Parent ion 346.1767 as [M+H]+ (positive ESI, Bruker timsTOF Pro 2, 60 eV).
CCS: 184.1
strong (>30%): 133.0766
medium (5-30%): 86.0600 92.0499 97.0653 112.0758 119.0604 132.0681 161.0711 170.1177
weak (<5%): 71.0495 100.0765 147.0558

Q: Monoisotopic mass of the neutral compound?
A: 345.1689
Q: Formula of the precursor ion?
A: C18H24N3O4+
Q: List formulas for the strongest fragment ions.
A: 161.0711 C9H9N2O+; 133.0766 C8H9N2+; 132.0681 C8H8N2+; 119.0604 C7H7N2+; 112.0758 C6H10NO+; 97.0653 C6H9O+; 92.0499 C6H6N+; 86.0600 C4H8NO+
Q: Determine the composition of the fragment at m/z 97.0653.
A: C6H9O+
Q: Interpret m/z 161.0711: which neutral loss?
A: C9H15NO3
Q: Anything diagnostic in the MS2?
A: 100.0765 = methylene-morpholinium
Q: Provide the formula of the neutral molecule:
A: C18H23N3O4
Q: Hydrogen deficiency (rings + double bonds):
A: 9
Q: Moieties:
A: amide, lactam, tertiary amine, benzene ring, morpholine
Q: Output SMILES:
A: O=C1CN(C(=O)CN2CCOC3(CCCOC3)C2)c2ccccc2N1
